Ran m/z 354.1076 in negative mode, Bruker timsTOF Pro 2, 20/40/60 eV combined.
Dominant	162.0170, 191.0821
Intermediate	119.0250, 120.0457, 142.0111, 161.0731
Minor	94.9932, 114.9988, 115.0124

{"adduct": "[M-H]-", "neutral_mass": "355.1144", "formula": "C16H16F3N3O3", "rdbe": "9", "groups": "amide, phenol, pyridine, trifluoromethyl", "smiles": "CC(C)(COc1ccc(C(F)(F)F)cn1)NC(=O)c1ccc(O)nc1", "name": "6-hydroxy-N-(2-methyl-1-{[5-(trifluoromethyl)pyridin-2-yl]oxy}propan-2-yl)pyridine-3-carboxamide"}
